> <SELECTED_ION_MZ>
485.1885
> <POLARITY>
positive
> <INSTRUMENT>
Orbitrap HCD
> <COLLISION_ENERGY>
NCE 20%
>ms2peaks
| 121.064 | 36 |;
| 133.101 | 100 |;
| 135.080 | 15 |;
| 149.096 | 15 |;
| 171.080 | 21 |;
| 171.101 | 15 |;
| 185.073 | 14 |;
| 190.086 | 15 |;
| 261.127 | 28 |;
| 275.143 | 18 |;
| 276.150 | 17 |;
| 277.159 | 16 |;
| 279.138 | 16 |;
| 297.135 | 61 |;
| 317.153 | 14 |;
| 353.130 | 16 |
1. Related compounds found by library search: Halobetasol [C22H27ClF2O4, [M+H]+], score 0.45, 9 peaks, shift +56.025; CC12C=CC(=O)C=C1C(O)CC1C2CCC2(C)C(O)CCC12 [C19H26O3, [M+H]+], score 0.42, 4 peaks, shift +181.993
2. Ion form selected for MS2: [M+H]+
3. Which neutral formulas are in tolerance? C30H21FN6 (+0.1 ppm), C25H31ClF2O5 (-3.3 ppm), C14H29N8O9P (+3.5 ppm), C12H31F2N8O6PS (+4.0 ppm); 161 CHNOPSFCl formulas within 5 ppm
4. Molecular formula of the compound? C25H31ClF2O5
5. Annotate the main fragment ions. 171.101 C9H15O3+; 149.096 C10H13O+; 135.080 C9H11O+; 133.101 C10H13+; 121.064 C8H9O+
6. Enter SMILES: CCC(=O)OC1(C(=O)CCl)C(C)CC2C3CC(F)C4=CC(=O)C=CC4(C)C3(F)C(O)CC21C
7. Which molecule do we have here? Halobetasol propionate
